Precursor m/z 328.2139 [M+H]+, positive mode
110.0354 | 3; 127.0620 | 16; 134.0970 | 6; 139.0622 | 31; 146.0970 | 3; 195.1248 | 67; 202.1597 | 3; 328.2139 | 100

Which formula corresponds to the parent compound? C18H25N5O
Annotate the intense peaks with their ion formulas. 195.1248 C9H15N4O+; 139.0622 C5H7N4O+; 134.0970 C9H12N+; 127.0620 C4H7N4O+; 110.0354 C4H4N3O+
How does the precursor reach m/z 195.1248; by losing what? C9H11N
Propose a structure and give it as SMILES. CC(C)C(CNC(=O)c1cn(C)nn1)N1CCc2ccccc2C1
Instrument: Bruker timsTOF Pro 2
Collision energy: 20 eV
CCS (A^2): 181.6
